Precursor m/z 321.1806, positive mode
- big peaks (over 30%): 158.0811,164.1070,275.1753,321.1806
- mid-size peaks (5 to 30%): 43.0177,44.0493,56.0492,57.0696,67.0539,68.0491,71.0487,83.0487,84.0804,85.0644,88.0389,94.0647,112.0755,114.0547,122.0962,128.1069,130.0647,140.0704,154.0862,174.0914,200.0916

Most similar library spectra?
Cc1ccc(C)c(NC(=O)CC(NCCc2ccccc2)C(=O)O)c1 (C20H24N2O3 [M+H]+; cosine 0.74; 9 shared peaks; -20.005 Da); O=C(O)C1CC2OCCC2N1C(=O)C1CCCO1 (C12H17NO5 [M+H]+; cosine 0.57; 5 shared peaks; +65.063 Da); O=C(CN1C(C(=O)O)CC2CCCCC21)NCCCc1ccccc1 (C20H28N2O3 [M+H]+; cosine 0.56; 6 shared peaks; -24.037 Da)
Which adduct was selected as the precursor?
[M+H]+
Formula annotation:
C17H24N2O4
Peak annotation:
275.1753 C16H23N2O2+; 164.1070 C10H14NO+; 158.0811 C7H12NO3+; 154.0862 C8H12NO2+; 122.0962 C8H12N+; 112.0755 C6H10NO+; 85.0644 C5H9O+; 71.0487 C4H7O+
Which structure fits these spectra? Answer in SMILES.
C1CCOC1CNC(CC(=O)Nc1ccccc1CC)C(=O)O
Instrument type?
Orbitrap ID-X
CE:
NCE 20/30/60 merged
